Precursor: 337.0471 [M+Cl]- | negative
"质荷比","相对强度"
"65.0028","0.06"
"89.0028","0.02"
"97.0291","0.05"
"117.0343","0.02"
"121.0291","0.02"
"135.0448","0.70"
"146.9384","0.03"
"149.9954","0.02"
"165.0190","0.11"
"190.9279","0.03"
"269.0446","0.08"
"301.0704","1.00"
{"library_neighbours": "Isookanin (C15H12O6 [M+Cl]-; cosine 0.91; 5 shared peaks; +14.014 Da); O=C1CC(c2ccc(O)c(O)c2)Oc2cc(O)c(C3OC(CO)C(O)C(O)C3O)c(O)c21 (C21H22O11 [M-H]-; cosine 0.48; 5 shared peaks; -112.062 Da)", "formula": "C16H14O6", "fragments": "301.0704 C16H13O6-, 165.0190 C8H5O4-, 135.0448 C8H7O2-", "smiles": "c1c(O)cc(O)cc1C1CC(=O)c2c(O)cc(OC)cc2O1", "name": "Blumeatin", "instrument": "Orbitrap ID-X", "collision_energy": "NCE 15/20/60 merged"}
